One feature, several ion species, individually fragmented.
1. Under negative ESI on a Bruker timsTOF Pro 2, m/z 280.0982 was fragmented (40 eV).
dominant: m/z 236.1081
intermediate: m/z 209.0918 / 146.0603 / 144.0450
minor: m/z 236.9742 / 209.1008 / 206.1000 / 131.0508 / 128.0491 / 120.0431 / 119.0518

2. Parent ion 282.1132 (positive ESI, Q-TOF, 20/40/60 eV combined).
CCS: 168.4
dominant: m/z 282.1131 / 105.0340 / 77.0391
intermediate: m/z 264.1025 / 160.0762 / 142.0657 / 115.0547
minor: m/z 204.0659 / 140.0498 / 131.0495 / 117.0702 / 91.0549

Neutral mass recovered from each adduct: 281.1055 from 280.0982 as [M-H]-; 281.1059 from 282.1132 as [M+H]+.
Neutral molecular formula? C17H15NO3. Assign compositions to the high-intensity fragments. from the [M-H]- precursor, 236.1081 C16H14NO-; 206.1000 C15H12N-; 146.0603 C9H8NO-; 144.0450 C9H6NO-. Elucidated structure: O=C(O)c1ccc2c(c1)CN(C(=O)c1ccccc1)CC2.
